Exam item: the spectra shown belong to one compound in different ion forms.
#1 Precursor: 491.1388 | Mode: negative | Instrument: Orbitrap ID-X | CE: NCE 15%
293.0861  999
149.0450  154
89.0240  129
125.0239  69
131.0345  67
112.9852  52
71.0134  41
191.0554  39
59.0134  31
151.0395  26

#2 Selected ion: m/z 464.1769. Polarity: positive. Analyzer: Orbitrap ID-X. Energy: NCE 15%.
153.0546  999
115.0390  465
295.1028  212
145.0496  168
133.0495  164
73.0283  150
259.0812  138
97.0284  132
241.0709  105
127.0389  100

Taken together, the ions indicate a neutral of 446.1406 from 491.1388 as [M+HCOO]-, 446.1431 from 464.1769 as [M+NH4]+.
{"formula": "C19H26O12", "fragments": "from the [M+NH4]+ precursor, 295.1028 C11H19O9+, 153.0546 C8H9O3+, 145.0496 C6H9O4+, 133.0495 C5H9O4+, 115.0390 C5H7O3+", "smiles": "COC(=O)c1ccccc1OC1OC(COC2OCC(O)C(O)C2O)C(O)C(O)C1O", "name": "Gaultherin"}
